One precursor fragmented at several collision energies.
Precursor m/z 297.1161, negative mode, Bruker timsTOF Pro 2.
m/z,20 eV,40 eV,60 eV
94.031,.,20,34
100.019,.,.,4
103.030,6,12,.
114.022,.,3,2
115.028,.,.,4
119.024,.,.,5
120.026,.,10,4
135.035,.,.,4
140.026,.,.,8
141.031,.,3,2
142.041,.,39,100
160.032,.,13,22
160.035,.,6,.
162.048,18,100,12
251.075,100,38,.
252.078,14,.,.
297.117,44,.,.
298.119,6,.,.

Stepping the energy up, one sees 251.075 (C14H8FN4-) lose its lead to 142.041 (C8H4N3-).
ADDUCT: [M-H]-
FORMULA: C16H15FN4O
SMILES: c1ccc(F)c2ncnc(NCc3cccnc3OCC)c12
